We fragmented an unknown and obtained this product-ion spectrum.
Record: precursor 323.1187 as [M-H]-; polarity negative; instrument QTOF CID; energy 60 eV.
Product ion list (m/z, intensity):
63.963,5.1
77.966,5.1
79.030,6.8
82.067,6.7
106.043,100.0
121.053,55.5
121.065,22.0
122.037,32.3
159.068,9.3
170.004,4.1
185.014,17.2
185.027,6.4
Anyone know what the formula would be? C14H20N4O3S. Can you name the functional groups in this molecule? methoxy, sulfonamide, benzene ring. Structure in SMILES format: CCn1nnc(C)c1CNS(=O)(=O)c1ccc(OC)cc1C.
